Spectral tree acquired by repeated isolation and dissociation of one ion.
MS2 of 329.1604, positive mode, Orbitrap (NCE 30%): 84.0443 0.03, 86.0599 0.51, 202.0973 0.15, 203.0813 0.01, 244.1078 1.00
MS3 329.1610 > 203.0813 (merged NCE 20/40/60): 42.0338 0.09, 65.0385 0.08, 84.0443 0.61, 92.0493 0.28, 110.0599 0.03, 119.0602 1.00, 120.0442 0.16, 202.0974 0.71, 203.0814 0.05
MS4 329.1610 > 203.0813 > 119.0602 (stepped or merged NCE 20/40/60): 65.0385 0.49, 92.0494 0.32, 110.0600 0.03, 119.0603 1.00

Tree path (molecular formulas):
C17H21N4O3+ -(C6H10N2O)-> C11H11N2O2+
Adduct	[M+H]+
Formula	C17H20N4O3
Smiles	Cc1cc(=O)nc(-c2ccc(NC(=O)CC3COCCN3)cc2)[nH]1
